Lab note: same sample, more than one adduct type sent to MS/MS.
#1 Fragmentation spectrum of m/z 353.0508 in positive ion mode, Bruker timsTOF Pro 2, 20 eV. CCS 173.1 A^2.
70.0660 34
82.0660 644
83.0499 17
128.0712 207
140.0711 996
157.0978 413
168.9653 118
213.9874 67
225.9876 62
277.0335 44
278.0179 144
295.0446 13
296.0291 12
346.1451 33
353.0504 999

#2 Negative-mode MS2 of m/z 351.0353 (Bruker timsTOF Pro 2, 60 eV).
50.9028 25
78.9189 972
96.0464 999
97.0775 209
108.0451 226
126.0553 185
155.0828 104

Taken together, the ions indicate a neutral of 352.0435 from 353.0508 as [M+H]+; 352.0426 from 351.0353 as [M-H]-.
1. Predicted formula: C15H17BrN2O3
2. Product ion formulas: from the [M+H]+ precursor, 278.0179 C13H13BrNO+; 157.0978 C7H13N2O2+; 140.0711 C7H10NO2+; 128.0712 C6H10NO2+; 82.0660 C5H8N+
3. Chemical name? 8-[2-(2-bromophenyl)acetyl]-1-oxa-4,8-diazaspiro[4.5]decan-3-one
4. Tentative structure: O=C1COC2(CCN(C(=O)Cc3ccccc3Br)CC2)N1
